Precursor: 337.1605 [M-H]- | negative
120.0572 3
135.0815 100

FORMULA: C17H26N2O3S
PRECURSOR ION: C17H25N2O3S-
SMILES: CC(C)c1ccc(OCCNS(=O)(=O)N2CC3CCC2C3)cc1
INSTRUMENT: Bruker timsTOF Pro 2
COLLISION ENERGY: 40 eV
CCS: 189.6
